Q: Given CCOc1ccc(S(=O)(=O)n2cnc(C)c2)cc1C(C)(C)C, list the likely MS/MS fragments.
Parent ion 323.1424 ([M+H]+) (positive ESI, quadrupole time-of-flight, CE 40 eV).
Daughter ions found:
91.0543, 14% / 105.0702, 23% / 120.0934, 16% / 121.0654, 65% / 133.0654, 27% / 139.0215, 21% / 148.0890, 56% / 149.0966, 80% / 151.0582, 23% / 164.0296, 17% / 182.0405, 100% / 197.0640, 28%
